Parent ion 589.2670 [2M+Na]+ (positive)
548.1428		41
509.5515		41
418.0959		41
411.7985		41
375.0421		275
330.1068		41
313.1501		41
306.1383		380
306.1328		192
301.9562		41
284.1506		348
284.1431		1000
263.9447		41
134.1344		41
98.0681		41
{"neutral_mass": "283.1384", "formula": "C15H19F2NO2", "groups": "amide; benzene ring; aryl fluoride", "smiles": "CC1CC(C)OC1C(=O)NC(C)c1ccc(F)c(F)c1", "instrument": "Bruker timsTOF Pro 2", "collision_energy": "20 eV", "ccs": "221.1"}
